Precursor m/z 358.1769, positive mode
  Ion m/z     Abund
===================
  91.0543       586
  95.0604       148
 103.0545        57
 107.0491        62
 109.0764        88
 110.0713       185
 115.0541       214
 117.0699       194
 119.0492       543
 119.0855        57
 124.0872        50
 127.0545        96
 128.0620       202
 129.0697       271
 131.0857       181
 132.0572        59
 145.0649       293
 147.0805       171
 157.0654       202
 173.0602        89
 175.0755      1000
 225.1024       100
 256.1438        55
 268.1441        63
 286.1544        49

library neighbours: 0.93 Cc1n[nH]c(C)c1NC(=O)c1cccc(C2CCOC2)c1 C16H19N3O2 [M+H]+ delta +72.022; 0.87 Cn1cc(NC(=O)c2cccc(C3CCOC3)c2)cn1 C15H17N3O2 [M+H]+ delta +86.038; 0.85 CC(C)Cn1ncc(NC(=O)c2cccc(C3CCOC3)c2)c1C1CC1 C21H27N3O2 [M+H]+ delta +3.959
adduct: [M+H]+
formula: C19H23N3O4
smiles: Cc1c(NC(=O)c2cccc(C3CCOC3)c2)c(C)nn1CCC(=O)O
instrument: Bruker timsTOF Pro 2
collision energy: 60 eV
ccs: 196.0
